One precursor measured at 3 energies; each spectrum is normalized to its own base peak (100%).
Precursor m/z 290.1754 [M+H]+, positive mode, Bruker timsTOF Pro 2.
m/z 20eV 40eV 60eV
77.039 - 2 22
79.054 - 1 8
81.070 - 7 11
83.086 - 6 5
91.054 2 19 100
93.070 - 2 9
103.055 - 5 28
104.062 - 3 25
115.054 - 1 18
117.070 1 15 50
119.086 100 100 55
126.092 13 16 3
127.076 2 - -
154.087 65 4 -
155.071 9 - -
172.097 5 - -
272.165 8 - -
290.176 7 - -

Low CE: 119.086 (C9H11+) most intense. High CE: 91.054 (C7H7+) most intense.
Question: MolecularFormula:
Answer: C17H23NO3
Question: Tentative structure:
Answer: Cc1ccccc1C(C)NC(=O)C1CCCC(C(=O)O)C1
